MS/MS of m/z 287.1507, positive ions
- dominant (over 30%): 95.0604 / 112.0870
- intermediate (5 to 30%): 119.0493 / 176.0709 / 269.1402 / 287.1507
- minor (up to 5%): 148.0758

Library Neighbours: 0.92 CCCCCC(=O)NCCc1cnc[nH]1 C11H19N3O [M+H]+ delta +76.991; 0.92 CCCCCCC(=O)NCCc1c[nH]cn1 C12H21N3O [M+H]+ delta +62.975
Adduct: [M+H]+
Formula: C15H18N4O2
Fragments: 176.0709 C10H10NO2+, 112.0870 C5H10N3+, 95.0604 C5H7N2+
Smiles: n1(C)ccc(CNC(=O)CNC(=O)c2ccc(C)cc2)n1
Instrument: Orbitrap ID-X
Collision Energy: NCE 15%
